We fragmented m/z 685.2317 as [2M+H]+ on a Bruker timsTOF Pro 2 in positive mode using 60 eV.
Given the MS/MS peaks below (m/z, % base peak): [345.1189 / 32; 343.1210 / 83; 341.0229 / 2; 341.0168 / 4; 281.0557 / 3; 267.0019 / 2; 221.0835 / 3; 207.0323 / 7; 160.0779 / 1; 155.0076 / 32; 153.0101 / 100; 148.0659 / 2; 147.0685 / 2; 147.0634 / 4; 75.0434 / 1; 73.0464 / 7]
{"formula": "C19H19ClN2O2", "smiles": "Cc1ccc(C(=O)N2CC3CC(C2)c2cccc(=O)n2C3)c(Cl)c1"}
